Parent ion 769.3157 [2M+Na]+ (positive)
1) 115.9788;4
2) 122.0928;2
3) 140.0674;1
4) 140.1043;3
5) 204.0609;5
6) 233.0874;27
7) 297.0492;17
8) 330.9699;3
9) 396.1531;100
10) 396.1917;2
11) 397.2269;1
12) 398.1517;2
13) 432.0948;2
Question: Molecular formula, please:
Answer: C17H25F2N3O2S
Question: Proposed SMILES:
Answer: CC1CCCN(S(=O)(=O)NCC2CCN(c3ccc(F)c(F)c3)C2)C1
Question: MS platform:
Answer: Bruker timsTOF Pro 2
Question: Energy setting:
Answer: 60 eV
Question: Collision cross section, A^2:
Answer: 251.2
